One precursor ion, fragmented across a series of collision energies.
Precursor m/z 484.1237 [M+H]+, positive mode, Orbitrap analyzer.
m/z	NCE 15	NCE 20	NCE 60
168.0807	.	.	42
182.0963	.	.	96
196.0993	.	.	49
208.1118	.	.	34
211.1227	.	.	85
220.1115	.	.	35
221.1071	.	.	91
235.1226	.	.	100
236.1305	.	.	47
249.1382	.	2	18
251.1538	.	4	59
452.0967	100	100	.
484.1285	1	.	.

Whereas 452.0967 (C23H23BrN3O2+) is the most intense fragment under gentle conditions, 235.1226 (C16H15N2+) prevails under harsh ones.
Fragment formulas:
452.0967 C23H23BrN3O2+; 251.1538 C17H19N2+; 249.1382 C17H17N2+; 236.1305 C16H16N2+; 235.1226 C16H15N2+; 221.1071 C15H13N2+; 220.1115 C16H14N+; 211.1227 C14H15N2+
Which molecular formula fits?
C24H26BrN3O3
Structure, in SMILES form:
C1C(COC(=O)c2cncc(Br)c2)CN(C)C2Cc3cn(C)c4cccc(c34)C12OC
Common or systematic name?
nicergoline
